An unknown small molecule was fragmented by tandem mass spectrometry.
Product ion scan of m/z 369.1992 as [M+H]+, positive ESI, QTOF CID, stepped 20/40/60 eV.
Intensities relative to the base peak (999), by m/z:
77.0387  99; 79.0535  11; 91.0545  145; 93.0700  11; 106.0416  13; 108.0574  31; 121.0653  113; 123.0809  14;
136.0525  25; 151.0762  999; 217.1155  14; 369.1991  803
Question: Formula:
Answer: C19H26F2N2O3
Question: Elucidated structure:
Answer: COc1cc(CN2CCC(NC(=O)C3CCC(F)(F)C3)C2)cc(OC)c1
Question: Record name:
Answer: N-{1-[(3,5-dimethoxyphenyl)methyl]pyrrolidin-3-yl}-3,3-difluorocyclopentane-1-carboxamide
